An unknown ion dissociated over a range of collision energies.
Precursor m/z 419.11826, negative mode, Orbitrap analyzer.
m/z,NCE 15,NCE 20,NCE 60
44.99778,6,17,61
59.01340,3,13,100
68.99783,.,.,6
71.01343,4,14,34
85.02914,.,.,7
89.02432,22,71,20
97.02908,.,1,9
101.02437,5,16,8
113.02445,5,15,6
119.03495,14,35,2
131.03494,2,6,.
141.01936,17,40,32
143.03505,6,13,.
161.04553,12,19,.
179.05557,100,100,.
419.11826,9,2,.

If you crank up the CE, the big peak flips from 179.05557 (C6H11O6-) to 59.01340 (C2H3O2-).
PRECURSOR_TYPE: [M+HCOO]-
Note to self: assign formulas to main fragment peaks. 179.05557 C6H11O6-, 161.04553 C6H9O5-, 143.03505 C6H7O4-, 141.01936 C6H5O4-, 119.03495 C4H7O4-, 113.02445 C5H5O3-, 101.02437 C4H5O3-, 89.02432 C3H5O3-
What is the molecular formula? C16H22O10
What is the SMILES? C=CC1C(OC2OC(CO)C(O)C(O)C2O)OC=C2C(=O)OCCC21O
Structure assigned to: Swertiamarin
